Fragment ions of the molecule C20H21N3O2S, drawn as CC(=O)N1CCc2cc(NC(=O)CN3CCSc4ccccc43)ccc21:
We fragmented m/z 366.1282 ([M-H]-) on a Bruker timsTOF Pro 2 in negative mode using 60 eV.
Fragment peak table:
116.050  28 [C8H6N-] / 123.015  525 [C6H5NS-] / 124.022  354 [C6H6NS-] / 131.060  36 [C8H7N2-] / 131.064  29
132.069  335 [C8H8N2-] / 134.008  1000 [C7H4NS-] / 136.023  383 [C7H6NS-] / 138.037  221 [C7H8NS-] / 138.042  28
148.023  89 [C8H6NS-] / 150.039  115 [C8H8NS-] / 157.076  49 [C10H9N2-] / 159.055  27 [C9H7N2O-] / 162.038  28 [C9H8NS-]
164.054  89 [C9H10NS-] / 172.064  68 [C10H8N2O-] / 173.072  37 [C10H9N2O-] / 175.088  536 [C10H11N2O-] / 215.081  34 [C12H11N2O2-]
